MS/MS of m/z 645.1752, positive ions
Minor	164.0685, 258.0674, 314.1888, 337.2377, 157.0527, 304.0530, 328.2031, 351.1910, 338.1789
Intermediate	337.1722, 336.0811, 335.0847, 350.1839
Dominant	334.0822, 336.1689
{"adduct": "[2M+Na]+", "formula": "C15H18ClNO4", "fragments": "164.0685 C7H11NNaO2+", "smiles": "c1(C)ccc(C(=O)N2CCCC2(COC)C(=O)O)cc1Cl", "instrument": "Bruker timsTOF Pro 2", "collision_energy": "20/40/60 eV combined", "ccs": "241.7"}
